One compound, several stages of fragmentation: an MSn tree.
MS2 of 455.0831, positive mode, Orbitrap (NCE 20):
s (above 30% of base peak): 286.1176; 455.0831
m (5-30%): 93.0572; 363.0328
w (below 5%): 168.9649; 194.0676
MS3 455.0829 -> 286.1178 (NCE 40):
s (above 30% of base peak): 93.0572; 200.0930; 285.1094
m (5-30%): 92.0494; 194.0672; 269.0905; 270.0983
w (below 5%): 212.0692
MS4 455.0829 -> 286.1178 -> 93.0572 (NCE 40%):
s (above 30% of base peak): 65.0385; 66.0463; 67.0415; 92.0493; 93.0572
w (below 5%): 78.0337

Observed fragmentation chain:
C20H20BrN6O2+ -(C7H6Br)-> C13H14N6O2+ -(C7H7N5O2)-> C6H7N+
- What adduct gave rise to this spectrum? [M+H]+
- Formula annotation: C20H19BrN6O2
- Compound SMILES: Cn1c(=O)c2c(nc(NCc3cccnc3)n2Cc2cccc(Br)c2)n(C)c1=O
